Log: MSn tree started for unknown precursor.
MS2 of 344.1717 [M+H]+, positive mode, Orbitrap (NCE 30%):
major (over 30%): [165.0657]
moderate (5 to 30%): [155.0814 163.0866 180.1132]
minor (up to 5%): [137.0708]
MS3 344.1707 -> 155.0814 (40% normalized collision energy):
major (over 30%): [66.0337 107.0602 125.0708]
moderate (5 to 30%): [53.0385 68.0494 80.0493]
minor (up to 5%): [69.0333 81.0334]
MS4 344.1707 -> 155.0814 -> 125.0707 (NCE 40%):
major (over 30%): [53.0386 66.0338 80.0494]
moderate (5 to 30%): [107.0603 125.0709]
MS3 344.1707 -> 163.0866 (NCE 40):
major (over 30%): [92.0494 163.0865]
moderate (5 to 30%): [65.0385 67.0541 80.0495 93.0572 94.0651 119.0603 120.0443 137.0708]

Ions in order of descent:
C17H22N5O3+ -(C8H11N3O2)-> C9H11N2O+
Question: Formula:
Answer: C17H21N5O3
Question: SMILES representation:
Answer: Cc1ncn(CC(=O)NCCn2nc(C3CC3)ccc2=O)c(=O)c1C
